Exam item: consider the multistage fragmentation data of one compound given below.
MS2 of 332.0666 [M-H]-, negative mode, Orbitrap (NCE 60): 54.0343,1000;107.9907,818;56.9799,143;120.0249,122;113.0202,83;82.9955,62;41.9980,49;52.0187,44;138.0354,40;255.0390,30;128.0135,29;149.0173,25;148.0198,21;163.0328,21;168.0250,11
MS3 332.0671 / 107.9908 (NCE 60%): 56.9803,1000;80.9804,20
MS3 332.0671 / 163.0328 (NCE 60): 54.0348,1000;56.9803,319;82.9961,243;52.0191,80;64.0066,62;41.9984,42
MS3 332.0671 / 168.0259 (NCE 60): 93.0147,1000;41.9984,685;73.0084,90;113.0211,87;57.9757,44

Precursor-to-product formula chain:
C16H12F2N3OS-, minus C8H5F2NO gives C8H7N2S-
Formula	C16H13F2N3OS
Smiles	Cn1nc(-c2cccs2)cc1C(=O)NCc1ccc(F)cc1F
